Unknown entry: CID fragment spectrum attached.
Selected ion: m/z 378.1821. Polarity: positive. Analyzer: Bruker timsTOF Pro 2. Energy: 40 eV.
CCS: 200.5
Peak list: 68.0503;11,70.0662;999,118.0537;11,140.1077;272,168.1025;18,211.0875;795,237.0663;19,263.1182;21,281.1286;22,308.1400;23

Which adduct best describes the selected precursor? [M+H]+
Monoisotopic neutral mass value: 377.1739
Loss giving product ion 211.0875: C9H13NO2
Elemental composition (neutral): C22H23N3O3
Unsaturation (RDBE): 13
What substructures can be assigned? amide, benzene ring, pyrrolidine
Resolved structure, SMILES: CCCC(=O)N1CCCC1C(=O)Nc1ccc(-c2nc3ccccc3o2)cc1
